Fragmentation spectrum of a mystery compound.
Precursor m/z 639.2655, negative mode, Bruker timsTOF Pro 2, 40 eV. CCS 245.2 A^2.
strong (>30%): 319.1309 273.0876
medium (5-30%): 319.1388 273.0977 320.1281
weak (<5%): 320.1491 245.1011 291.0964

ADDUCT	[2M-H]-
FORMULA	C16H20N2O5
RDBE	8
SMILES	CCOC(=O)c1cc(NC(=O)C2CCCCC(=O)N2)ccc1O
